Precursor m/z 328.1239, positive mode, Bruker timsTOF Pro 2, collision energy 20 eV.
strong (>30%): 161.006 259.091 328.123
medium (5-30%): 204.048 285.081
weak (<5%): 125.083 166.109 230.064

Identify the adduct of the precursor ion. [M+H]+. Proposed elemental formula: C16H17N5OS. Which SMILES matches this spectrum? O=C(c1cc2ccccc2s1)N1CCN(Cc2nc[nH]n2)CC1.
